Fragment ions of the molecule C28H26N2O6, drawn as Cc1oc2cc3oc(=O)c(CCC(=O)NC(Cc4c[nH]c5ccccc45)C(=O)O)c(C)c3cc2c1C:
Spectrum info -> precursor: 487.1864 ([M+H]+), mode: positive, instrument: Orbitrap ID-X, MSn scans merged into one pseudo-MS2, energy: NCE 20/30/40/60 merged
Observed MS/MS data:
w [up to 5%] at m/z 157.1012,170.0727,197.0597,169.0649,115.0542.
m [5 to 30%] at m/z 255.1015,129.0699,198.0676,142.0778,185.0962,141.0699,128.0621,157.0648.
s [over 30%] at m/z 241.0859,283.0965,213.0911.
